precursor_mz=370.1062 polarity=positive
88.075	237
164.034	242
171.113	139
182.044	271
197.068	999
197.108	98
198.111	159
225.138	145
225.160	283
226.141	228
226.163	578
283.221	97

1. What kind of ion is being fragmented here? [M+H]+
2. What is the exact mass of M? 369.0995
3. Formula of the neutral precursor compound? C15H19N3O6S
4. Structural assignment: COc1cc(C(=O)O)cc(NS(=O)(=O)c2cnn(C(C)C)c2)c1OC
5. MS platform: Orbitrap ID-X
6. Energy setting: NCE 20/30/60 merged
